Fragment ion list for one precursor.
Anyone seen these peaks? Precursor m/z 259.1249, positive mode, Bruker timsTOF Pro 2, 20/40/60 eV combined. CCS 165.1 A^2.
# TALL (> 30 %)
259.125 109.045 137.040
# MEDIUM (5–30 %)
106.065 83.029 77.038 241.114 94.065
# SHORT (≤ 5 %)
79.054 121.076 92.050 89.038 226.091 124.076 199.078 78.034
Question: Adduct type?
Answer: [M+H]+
Question: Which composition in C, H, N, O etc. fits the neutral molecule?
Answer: C15H15FN2O
Question: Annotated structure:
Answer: C(NC(=O)c1ccc(C)c(F)c1)c1ccc(C)nc1
